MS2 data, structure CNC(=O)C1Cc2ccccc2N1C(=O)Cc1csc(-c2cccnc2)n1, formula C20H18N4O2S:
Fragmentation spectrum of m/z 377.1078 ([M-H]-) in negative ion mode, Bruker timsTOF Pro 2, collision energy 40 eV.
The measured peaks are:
strong (>30%): 201.0129 175.0877 116.0506
medium (5-30%): 157.0772 144.0457 118.0658 96.9752 68.9805
weak (<5%): 201.0671 173.0719 158.0597
Collision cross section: 200.9
